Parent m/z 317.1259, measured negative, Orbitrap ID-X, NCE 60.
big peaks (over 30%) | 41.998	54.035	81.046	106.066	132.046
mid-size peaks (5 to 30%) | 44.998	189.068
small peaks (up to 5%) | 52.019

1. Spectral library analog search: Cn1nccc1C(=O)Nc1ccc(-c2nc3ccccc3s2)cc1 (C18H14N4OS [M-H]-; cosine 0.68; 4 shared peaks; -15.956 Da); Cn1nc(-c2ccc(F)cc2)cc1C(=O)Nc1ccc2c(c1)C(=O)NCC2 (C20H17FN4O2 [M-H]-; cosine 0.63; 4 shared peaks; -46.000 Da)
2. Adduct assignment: [M+HCOO]-
3. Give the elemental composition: C14H16N4O2
4. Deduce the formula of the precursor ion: C15H17N4O4-
5. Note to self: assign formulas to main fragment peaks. 189.068 C10H9N2O2-, 132.046 C8H6NO-, 106.066 C7H8N-, 81.046 C4H5N2-, 52.019 C3H2N-, 41.998 CNO-
6. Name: 1-methyl-N-[2-methyl-5-(methylcarbamoyl)phenyl]-1H-pyrazole-5-carboxamide
7. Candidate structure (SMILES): CNC(=O)c1ccc(C)c(NC(=O)c2ccnn2C)c1
